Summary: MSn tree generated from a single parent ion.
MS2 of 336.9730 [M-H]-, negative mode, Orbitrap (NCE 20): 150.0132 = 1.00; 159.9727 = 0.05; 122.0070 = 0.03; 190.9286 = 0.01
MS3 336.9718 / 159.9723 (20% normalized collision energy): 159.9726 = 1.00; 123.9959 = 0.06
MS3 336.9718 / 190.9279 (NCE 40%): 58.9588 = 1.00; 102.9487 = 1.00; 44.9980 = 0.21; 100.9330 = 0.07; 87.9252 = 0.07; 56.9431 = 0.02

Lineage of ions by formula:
C13H7Cl2N4OS-, minus C7H3N3OS gives C6H4Cl2N-
Give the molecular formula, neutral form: C13H8Cl2N4OS. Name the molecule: BTdCPU. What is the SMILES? O=C(Nc1ccc(Cl)c(Cl)c1)Nc1ccc2nnsc2c1.
